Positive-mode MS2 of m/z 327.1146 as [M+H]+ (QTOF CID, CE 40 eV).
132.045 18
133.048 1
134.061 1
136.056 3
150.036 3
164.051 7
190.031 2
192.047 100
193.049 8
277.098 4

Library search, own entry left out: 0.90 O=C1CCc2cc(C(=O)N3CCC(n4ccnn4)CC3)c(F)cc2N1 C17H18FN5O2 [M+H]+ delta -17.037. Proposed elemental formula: C18H15FN2O3. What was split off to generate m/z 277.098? CH3FO. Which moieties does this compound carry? amide, lactam, benzene ring, aryl fluoride. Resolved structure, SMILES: O=C1CCc2cc(C(=O)Nc3ccc4c(c3)COC4)c(F)cc2N1.
